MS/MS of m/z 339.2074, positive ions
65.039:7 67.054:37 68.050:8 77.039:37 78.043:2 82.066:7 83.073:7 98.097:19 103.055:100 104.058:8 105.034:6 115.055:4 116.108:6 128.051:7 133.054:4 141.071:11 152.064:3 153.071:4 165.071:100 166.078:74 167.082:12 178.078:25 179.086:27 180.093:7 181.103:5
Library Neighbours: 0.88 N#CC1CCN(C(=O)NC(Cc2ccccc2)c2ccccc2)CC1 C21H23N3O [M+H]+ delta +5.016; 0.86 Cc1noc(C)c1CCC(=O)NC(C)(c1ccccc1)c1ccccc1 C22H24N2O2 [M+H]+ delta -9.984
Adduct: [M+H]+
Formula: C21H26N2O2
Fragments: 179.086 C14H11+; 178.078 C14H10+; 166.078 C13H10+; 165.071 C13H9+; 103.055 C8H7+; 98.097 C6H12N+; 77.039 C6H5+; 67.054 C5H7+
Diagnostic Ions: 77.039 = phenyl
Smiles: CN(CC1CC(O)C1)C(=O)NCC(c1ccccc1)c1ccccc1
Name: 1-(2,2-diphenylethyl)-3-[(3-hydroxycyclobutyl)methyl]-3-methylurea
Instrument: Bruker timsTOF Pro 2
Collision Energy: 60 eV
Ccs: 184.8
